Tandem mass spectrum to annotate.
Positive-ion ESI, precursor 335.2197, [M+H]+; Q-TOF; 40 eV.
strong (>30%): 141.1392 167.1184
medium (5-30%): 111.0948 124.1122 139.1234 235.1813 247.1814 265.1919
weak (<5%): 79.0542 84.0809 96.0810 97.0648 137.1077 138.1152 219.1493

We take [M+H]+, so the intact neutral weighs 335.2197 - 1.0073 = 334.2124 Da.
My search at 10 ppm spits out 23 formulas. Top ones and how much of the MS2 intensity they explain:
C13H27FN6O3 -1.3 ppm, 97%
C16H26N6O2 +2.1 ppm, 97%
C14H31N4O3P -2.9 ppm, 93%
Candidate C16H26N6O2 preferred (+2.1 ppm, RDBE 7); candidates such as C13H27FN6O3 achieve the same coverage only with more heteroatom kinds.
Product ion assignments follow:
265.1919 C15H25N2O2+, loss of CH2N4
247.1814 C15H23N2O+, loss of CH4N4O
235.1813 C14H23N2O+, loss of C2H4N4O
167.1184 C9H15N2O+, loss of C7H12N4O
141.1392 C8H17N2+, loss of C8H10N4O2
139.1234 C8H15N2+, loss of C8H12N4O2
137.1077 C8H13N2+, loss of C8H14N4O2
124.1122 C8H14N+, loss of C8H13N5O2
Fragments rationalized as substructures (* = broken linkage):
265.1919 *C1(CC(=O)N2CC3CCCN3CC2C)CCOCC1
167.1184 *C(=O)N1CC2CCCN2CC1C
141.1392 *N1CC2CCCN2CC1C
139.1234 *N1CC2CCCN2CC1C
The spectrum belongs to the C16H26N6O2 compound CC1CN2CCCC2CN1C(=O)CC1(n2cnnn2)CCOCC1.
